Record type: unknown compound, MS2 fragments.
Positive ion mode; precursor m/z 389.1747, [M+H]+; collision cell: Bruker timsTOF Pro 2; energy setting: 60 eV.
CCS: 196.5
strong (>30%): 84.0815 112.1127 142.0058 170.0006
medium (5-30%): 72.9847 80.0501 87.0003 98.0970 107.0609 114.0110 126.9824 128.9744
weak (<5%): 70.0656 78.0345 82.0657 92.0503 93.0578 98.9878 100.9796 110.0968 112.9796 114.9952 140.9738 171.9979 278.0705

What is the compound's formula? C20H25ClN4O2. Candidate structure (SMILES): CCN1CCCC1CN(Cc1ccncc1)C(=O)c1cnc(OC)c(Cl)c1.
